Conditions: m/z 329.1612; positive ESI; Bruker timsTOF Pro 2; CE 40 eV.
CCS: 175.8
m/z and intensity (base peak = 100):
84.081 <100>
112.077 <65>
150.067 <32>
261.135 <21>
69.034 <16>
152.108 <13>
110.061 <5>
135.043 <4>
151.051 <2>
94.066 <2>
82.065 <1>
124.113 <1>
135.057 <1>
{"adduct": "[M+H]+", "formula": "C17H20N4O3", "smiles": "COc1ccc(-c2noc(C3CCCN(C(=O)C4CC4)C3)n2)cn1", "name": "5-[5-(1-cyclopropanecarbonylpiperidin-3-yl)-1,2,4-oxadiazol-3-yl]-2-methoxypyridine"}
